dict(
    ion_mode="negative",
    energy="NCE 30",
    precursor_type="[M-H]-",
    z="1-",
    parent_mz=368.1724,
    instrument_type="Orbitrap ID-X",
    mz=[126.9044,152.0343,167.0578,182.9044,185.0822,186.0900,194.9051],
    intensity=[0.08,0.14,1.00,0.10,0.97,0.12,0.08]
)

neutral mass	369.1801
formula	C19H23N5O3
class	Diazanaphthalenes / Benzodiazines
smiles	COc1cc(NCc2ccc3nc(N)nc(N)c3c2C)cc(OC)c1OC
name	trimetrexate
